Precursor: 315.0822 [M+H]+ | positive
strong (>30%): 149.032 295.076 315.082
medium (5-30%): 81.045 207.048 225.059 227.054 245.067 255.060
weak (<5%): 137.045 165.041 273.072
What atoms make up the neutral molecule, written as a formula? C11H9F3N6O2
Candidate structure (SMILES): Cc1nc(Cc2noc(Cn3ccc(C(F)(F)F)n3)n2)no1
Instrument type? Bruker timsTOF Pro 2
CE: 20 eV
CCS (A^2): 158.2
